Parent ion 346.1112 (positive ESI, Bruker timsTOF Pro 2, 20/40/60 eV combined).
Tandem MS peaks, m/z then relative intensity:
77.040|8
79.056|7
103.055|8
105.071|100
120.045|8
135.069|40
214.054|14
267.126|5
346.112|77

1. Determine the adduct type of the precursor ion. [M+H]+
2. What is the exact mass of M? 345.1035
3. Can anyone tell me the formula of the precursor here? C18H20NO4S+
4. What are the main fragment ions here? 267.126 C17H17NO2+, 214.054 C9H12NO3S+, 135.069 C8H9NO+, 105.071 C8H9+, 103.055 C8H7+, 79.056 C6H7+, 77.040 C6H5+
5. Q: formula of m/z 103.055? C8H7+
6. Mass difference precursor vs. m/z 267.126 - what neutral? CH3O2S
7. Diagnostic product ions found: 77.040 = phenyl
8. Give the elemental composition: C18H19NO4S
9. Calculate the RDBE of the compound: 10
10. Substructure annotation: amide; benzene ring
11. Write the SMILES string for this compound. CC(C(=O)N1CCOc2ccc(S(C)(=O)=O)cc21)c1ccccc1
